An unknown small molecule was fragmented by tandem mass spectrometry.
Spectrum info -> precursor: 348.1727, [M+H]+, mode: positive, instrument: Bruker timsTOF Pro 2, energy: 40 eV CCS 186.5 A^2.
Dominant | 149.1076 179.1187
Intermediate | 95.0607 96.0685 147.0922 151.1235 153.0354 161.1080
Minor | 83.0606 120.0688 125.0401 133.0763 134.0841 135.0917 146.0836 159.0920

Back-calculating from [M+H]+, 348.1727 - 1.0073 yields a neutral mass of 347.1654 Da.
Only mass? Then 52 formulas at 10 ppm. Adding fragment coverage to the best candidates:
C18H22FN3O3 +2.6 ppm, 100%
C18H25N3O2S -3.8 ppm, 100%
C14H21N9S +3.9 ppm, 100%
C21H21N3O2 +5.9 ppm, 100%
Both C18H22FN3O3 and C14H21N9S annotate the same product ions, yet the formula is C18H22FN3O3 (+2.6 ppm, RDBE 9).
Formulas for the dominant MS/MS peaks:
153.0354 C8H6FO2+, loss of C10H17N3O
149.1076 C9H13N2+, loss of C9H10FNO3
147.0922 C9H11N2+, loss of C9H12FNO3
96.0685 C5H8N2+, loss of C13H15FNO3
95.0607 C5H7N2+, loss of C13H16FNO3
Record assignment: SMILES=COc1cc(C(=O)NC(c2nccn2C)C2CCOCC2)ccc1F; formula=C18H22FN3O3
